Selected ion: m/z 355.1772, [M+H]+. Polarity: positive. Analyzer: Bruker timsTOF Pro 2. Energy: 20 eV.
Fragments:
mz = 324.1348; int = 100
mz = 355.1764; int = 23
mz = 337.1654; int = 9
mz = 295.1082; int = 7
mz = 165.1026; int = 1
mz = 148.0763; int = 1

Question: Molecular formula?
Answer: C19H22N4O3
Question: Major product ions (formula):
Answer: 337.1654 C19H21N4O2+, 324.1348 C18H18N3O3+, 295.1082 C17H15N2O3+
Question: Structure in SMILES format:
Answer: C(NC(=O)NCc1ccc(C(=O)NC)cc1)c1ccc(C(=O)NC)cc1
